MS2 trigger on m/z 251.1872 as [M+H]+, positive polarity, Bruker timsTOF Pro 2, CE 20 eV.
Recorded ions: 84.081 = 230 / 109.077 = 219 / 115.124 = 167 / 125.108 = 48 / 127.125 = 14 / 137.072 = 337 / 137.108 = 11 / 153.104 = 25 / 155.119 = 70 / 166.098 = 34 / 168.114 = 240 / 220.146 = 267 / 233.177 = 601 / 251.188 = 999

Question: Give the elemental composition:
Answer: C13H22N4O
Question: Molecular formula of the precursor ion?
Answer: C13H23N4O+
Question: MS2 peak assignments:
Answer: 233.177 C13H21N4+; 220.146 C12H18N3O+; 168.114 C8H14N3O+; 137.072 C7H9N2O+; 84.081 C5H10N+
Question: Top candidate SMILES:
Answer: CNC1CCCN(C(=O)Cn2nc(C)cc2C)C1
